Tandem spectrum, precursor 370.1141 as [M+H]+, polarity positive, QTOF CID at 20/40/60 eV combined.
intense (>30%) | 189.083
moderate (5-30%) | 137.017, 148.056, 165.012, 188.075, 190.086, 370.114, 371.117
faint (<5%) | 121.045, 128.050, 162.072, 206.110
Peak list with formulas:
189.083 C11H10FN2+, 165.012 C7H5N2OS+, 148.056 C9H7FN+
Formula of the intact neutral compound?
C18H16FN5OS
Notes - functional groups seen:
amide, benzene ring, imidazole, thiazole, aryl fluoride
Give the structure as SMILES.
Cn1ccnc1C(NC(=O)Cc1cn2ccsc2n1)c1ccccc1F
